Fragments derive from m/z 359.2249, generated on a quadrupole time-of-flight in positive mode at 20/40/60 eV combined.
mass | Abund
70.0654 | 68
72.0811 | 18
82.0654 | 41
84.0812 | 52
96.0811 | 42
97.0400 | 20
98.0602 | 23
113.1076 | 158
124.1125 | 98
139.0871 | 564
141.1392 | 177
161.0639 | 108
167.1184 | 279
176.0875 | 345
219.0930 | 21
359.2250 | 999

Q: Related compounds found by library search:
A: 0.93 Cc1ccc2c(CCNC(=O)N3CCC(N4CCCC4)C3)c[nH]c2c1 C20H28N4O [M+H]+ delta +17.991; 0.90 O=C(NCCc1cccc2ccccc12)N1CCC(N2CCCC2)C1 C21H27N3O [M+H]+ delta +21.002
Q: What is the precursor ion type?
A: [M+H]+
Q: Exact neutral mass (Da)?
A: 358.2169
Q: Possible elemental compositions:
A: C20H27FN4O (+2.0 ppm), C10H25F3N10O (+3.2 ppm), C12H31FN6O3S (+3.9 ppm), C16H33ClF2N2O2 (-6.3 ppm); 34 CHNOPSFCl formulas within 10 ppm
Q: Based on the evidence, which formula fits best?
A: C20H27FN4O
Q: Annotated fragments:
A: 176.0875 C11H11FN+, 167.1184 C9H15N2O+, 161.0639 C10H8FN+, 141.1392 C8H17N2+, 139.0871 C7H11N2O+, 124.1125 C8H14N+, 113.1076 C6H13N2+, 70.0654 C4H8N+
Q: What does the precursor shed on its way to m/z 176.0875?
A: C9H17N3O
Q: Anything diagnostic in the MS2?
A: 70.0654 = pyrrolinium (proline/pyrrolidine immonium)
Q: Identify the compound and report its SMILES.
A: Cn1cc(CCNC(=O)N2CCC(N3CCCC3)C2)c2ccc(F)cc21
